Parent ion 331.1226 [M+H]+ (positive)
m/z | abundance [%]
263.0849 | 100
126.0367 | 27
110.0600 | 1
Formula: C16H18N4O2S
Fragments: 263.0849 C13H15N2O2S+; 126.0367 C6H8NS+
Smiles: Cc1noc(C)c1CC(=O)NCC(c1cccs1)n1cccn1
Instrument: Orbitrap ID-X
Collision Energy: 15% (normalized)
